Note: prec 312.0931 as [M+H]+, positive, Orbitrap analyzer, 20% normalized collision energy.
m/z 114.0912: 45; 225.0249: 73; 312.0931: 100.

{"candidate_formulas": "C14H18ClN3OS (-0.3 ppm), C11H21NO5S2 (-0.9 ppm), C10H19FN3O3PS (-3.4 ppm); 25 CHNOPSFCl formulas within 5 ppm", "formula": "C14H18ClN3OS", "fragments": "225.0249 C10H10ClN2S+; 114.0912 C6H12NO+", "groups": "tertiary amine, benzene ring, morpholine, thiazole, aryl chloride", "smiles": "Cc1cc(Cl)cc2sc(NCCN3CCOCC3)nc12", "name": "6-chloro-4-methyl-N-(2-morpholinoethyl)benzo[d]thiazol-2-amine"}
